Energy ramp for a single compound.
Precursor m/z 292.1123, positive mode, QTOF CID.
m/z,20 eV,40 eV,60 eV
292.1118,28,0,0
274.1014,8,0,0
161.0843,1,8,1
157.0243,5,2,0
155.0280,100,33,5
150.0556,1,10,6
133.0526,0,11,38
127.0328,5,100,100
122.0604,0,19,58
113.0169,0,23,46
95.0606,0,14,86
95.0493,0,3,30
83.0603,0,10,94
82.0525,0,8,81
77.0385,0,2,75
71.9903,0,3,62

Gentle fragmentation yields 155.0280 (C6H7N2OS+) as the main ion, while stronger fragmentation makes 127.0328 (C5H7N2S+) the main ion.
adduct	[M+H]+
fragments	155.0280 C6H7N2OS+, 150.0556 C8H8NO2+, 133.0526 C8H7NO+, 127.0328 C5H7N2S+, 122.0604 C7H8NO+, 113.0169 C4H5N2S+, 95.0493 C6H7O+, 83.0603 C4H7N2+
formula	C14H17N3O2S
smiles	CCOc1ccc(NC(=O)CSc2nccn2C)cc1
